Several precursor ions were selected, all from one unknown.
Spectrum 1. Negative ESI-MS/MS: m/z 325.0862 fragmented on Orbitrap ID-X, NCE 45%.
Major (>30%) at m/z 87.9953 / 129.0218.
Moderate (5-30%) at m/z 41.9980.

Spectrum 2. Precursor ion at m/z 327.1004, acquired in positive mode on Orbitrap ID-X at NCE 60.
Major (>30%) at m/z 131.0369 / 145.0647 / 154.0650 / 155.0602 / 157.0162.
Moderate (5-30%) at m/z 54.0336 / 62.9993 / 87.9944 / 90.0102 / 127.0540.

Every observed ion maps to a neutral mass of 326.0935 from 325.0862 as [M-H]-, 326.0931 from 327.1004 as [M+H]+.
Anyone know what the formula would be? C17H15ClN4O. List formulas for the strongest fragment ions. from the [M+H]+ precursor, 157.0162 C6H6ClN2O+, 154.0650 C11H8N+, 131.0369 C5H8ClN2+, 127.0540 C10H7+. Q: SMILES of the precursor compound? Cc1nn(C)c(C(=O)NN=Cc2cccc3ccccc23)c1Cl.
